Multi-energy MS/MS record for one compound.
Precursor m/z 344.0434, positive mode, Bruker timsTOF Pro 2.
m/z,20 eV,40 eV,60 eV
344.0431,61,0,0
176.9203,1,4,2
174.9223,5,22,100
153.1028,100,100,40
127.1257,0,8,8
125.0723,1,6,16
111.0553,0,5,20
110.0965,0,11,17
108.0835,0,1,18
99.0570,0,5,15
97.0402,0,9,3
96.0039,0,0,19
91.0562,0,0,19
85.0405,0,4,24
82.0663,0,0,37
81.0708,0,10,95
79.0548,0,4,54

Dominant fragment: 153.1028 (C8H13N2O+) at low energy, 174.9223 (C5H4BrS+) at high energy.
Question: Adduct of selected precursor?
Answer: [M+H]+
Question: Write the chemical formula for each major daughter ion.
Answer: 174.9223 C5H4BrS+; 153.1028 C8H13N2O+; 125.0723 C6H9N2O+; 111.0553 C5H7N2O+; 110.0965 C7H12N+; 99.0570 C4H7N2O+; 96.0039 C5H4S+; 85.0405 C3H5N2O+
Question: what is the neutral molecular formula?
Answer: C13H18BrN3OS
Question: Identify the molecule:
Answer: N-[(2-bromothiophen-3-yl)methyl]-3,9-diazabicyclo[4.2.1]nonane-3-carboxamide
Question: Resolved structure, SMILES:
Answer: O=C(NCc1ccsc1Br)N1CCC2CCC(C1)N2
